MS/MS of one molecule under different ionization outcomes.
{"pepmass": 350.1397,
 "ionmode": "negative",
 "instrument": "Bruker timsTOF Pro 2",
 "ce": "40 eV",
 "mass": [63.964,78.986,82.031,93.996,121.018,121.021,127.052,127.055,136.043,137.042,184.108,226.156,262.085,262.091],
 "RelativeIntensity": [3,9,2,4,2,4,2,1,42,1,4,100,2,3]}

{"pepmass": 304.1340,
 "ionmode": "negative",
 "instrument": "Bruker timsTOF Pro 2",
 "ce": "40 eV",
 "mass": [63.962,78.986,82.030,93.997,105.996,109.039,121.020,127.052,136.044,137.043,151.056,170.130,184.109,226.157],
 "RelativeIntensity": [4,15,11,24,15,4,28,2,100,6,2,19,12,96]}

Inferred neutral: 305.1415 from 350.1397 as [M+HCOO]-; 305.1413 from 304.1340 as [M-H]-
State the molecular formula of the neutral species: C12H23N3O4S
Determine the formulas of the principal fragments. from the [M+HCOO]- precursor, 226.156 C11H20N3O2-; 136.043 C4H10NO2S-; 121.021 C3H7NO2S-; 93.996 CH4NO2S-; 78.986 CH3O2S-
Suggested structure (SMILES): CC(C)N(CCCNC(=O)C1CCC(=O)N1)S(C)(=O)=O
